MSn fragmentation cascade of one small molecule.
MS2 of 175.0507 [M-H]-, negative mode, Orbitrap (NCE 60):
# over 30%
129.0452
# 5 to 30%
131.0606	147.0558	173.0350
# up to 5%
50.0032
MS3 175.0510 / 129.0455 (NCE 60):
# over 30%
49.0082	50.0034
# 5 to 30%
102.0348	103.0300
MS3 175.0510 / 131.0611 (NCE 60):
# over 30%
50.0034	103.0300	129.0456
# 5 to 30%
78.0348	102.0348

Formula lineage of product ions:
C9H7N2O2-, minus CH2O2 gives C8H5N2-
C9H7N2O2-, minus CO2 gives C8H7N2-
{"formula": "C9H8N2O2", "smiles": "O=C(O)Cc1c[nH]c2cnccc12"}
